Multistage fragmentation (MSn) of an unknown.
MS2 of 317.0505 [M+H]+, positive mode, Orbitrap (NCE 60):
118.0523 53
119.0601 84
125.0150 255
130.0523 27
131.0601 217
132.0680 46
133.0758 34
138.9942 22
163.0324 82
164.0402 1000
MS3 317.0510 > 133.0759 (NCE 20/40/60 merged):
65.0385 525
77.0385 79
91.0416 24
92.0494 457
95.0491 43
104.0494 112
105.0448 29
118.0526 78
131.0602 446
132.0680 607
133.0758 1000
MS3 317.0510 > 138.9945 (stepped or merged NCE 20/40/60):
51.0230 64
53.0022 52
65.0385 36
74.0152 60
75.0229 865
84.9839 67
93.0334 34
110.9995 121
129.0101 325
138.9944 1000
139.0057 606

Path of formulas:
C16H14ClN2OS+ -(C8H5ClOS)-> C8H9N2+
C16H14ClN2OS+ -(C9H10N2S)-> C7H4ClO+
Neutral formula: C16H13ClN2OS
Annotated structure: Cn1c(SCC(=O)c2ccc(Cl)cc2)nc2ccccc21
